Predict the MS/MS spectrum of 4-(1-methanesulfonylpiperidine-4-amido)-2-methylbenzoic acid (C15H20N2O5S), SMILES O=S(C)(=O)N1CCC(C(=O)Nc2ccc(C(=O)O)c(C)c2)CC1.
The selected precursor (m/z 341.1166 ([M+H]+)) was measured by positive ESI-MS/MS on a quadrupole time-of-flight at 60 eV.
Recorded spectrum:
major: 84.0812 [C5H10N+]; 106.0659 [C7H8N+]; 134.0605 [C8H8NO+]
moderate: 77.0389 [C6H5+]; 79.0542 [C6H7+]; 82.0658 [C5H8N+]; 83.0729 [C5H9N+]; 93.0572 [C6H7N+]; 108.0117 [C2H6NO2S+]; 108.0814 [C7H10N+]; 120.0812 [C8H10N+]; 151.0634 [C8H9NO2+]
minor: 80.0509 [C5H6N+]; 91.0541 [C7H7+]; 112.0765 [C6H10NO+]; 135.0450 [C8H7O2+]; 144.0808 [C10H10N+]; 152.0710 [C8H10NO2+]; 162.0595 [C6H12NO2S+]; 188.0729
CCS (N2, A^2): 181.1
